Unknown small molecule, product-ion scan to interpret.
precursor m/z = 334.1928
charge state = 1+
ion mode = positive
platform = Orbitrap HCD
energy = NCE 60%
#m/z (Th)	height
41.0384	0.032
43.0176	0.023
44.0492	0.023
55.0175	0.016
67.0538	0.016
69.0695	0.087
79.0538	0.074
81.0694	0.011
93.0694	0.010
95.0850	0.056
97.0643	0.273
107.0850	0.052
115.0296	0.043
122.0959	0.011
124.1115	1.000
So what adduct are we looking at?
[M+H]+
Deduce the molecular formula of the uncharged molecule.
C18H24FN3O2
Annotation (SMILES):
CC1(C)CC1C(=O)N1CC2CCCC2(COc2ncc(F)cn2)C1
